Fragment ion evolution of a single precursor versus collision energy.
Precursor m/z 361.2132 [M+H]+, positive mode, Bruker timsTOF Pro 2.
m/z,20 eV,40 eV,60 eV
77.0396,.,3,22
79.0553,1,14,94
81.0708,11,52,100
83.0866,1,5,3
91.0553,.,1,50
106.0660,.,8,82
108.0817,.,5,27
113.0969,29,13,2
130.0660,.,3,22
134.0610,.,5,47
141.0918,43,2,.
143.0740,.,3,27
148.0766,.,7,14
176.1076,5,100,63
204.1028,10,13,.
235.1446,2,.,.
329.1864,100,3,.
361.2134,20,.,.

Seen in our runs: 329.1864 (C19H25N2O3+) tops the low-energy scan, 81.0708 (C6H9+) tops the high-energy scan.
Q: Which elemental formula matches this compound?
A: C20H28N2O4
Q: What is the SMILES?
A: COCCC1(C(=O)NCc2cccc(NC(=O)C3CCCO3)c2)CCC1
